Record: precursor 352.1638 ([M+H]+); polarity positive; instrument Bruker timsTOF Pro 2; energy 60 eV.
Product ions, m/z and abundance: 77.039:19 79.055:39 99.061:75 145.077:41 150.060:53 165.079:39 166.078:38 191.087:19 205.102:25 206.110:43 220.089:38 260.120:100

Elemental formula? C18H20F3N3O. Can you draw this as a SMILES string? Cc1cc(C)n(-c2ccc(NC(=O)C3CCC(F)(F)CC3)cc2F)n1.
